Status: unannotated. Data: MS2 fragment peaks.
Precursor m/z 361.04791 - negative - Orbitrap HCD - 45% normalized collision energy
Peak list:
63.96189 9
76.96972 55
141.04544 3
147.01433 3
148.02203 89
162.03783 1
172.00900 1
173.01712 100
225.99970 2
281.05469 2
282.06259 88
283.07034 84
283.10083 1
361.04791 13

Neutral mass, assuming [M-H]-: 361.04791 + 1.0073 = 362.0552 Da.
5 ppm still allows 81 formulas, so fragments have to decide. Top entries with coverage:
C15H17F2O4PS -0.4 ppm, 78%
C16H17ClF2O3S -0.9 ppm, 78%
C17H15FN2O2S2 -2.0 ppm, 100%
C8H17F2N6O2PS2 -2.3 ppm, 100%
Result: C17H15FN2O2S2 (-2.0 ppm, RDBE 11). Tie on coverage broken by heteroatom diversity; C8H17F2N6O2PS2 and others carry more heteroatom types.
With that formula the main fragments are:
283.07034 C16H12FN2S-, loss of CH2O2S
282.06259 C16H11FN2S-, loss of CH3O2S
173.01712 C9H5N2S-, loss of C8H9FO2S
76.96972 CHO2S-, loss of C16H13FN2S
63.96189 O2S-, loss of C17H14FN2S
Here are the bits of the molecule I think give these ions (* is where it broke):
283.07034 *Nc1ccc(-c2csc(Cc3ccc(F)cc3)n2)cc1
282.06259 *Nc1ccc(-c2csc(Cc3ccc(F)cc3)n2)cc1
173.01712 *Nc1ccc(-c2csc(*)n2)cc1
76.96972 *S(C)(=O)=O
With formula C17H15FN2O2S2, the structure that explains the spectrum is CS(=O)(=O)Nc1ccc(-c2csc(Cc3ccc(F)cc3)n2)cc1.
